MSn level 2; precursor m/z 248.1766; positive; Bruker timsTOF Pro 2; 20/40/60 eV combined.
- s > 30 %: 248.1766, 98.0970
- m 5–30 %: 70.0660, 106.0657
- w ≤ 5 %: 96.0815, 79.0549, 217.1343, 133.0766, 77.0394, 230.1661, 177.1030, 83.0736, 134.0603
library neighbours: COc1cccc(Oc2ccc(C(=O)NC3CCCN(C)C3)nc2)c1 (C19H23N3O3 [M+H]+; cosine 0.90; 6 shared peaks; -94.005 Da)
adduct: [M+H]+
formula: C14H21N3O
smiles: CCc1cccc(C(=O)NC2CCN(C)CC2)n1
